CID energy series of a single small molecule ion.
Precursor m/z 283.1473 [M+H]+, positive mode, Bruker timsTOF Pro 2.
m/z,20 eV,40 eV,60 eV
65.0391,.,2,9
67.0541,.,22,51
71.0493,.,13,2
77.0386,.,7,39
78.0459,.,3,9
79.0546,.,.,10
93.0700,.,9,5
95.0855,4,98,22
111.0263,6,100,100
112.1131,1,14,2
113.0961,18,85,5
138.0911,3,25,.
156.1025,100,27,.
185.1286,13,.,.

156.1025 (C8H14NO2+) rules the low-energy spectrum, and 111.0263 (C6H7S+) rules the high-energy one.
Main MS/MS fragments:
185.1286 C9H17N2O2+; 156.1025 C8H14NO2+; 138.0911 C8H12NO+; 113.0961 C7H13O+; 112.1131 C7H14N+; 111.0263 C6H7S+; 95.0855 C7H11+; 77.0386 C6H5+
Identify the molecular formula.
C14H22N2O2S
Proposed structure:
Cc1ccsc1CNC(=O)N1CCC(CCCO)C1
